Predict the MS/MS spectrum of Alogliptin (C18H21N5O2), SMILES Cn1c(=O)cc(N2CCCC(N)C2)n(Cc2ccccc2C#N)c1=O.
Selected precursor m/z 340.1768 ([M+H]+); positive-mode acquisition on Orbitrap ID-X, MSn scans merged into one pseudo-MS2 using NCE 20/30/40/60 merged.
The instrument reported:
63.023   24 (C5H3+), 82.065   4 (C5H8N+), 84.081   9 (C5H10N+), 89.038   54 (C7H5+), 116.049   100 (C8H6N+), 134.060   5, 194.092   5 (C9H12N3O2+), 207.100   8 (C10H13N3O2+),
208.108   22 (C10H14N3O2+), 266.128   35 (C16H16N3O+), 323.150   38 (C18H19N4O2+), 340.176   66 (C18H22N5O2+)
